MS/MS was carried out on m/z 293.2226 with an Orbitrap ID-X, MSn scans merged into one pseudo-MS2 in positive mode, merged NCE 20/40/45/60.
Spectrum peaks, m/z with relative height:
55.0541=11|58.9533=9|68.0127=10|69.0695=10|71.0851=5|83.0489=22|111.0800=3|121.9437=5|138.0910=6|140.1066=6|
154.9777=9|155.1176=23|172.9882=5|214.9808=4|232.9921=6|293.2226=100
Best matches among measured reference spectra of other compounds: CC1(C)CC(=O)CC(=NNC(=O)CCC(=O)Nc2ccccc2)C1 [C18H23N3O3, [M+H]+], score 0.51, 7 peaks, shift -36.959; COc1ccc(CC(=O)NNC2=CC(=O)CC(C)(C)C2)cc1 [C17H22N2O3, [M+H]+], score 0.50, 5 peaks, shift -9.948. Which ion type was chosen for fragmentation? [M+H-H2O]+. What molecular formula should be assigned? C17H30N2O3. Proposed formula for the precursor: C17H29N2O2+. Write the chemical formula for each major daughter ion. 155.1176 C8H15N2O+; 83.0489 C5H7O+; 69.0695 C5H9+; 68.0127 C3H2NO+; 55.0541 C4H7+. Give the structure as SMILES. N(NC(=O)CCC(O)CCCCC)C1=CC(=O)CC(C)(C)C1.
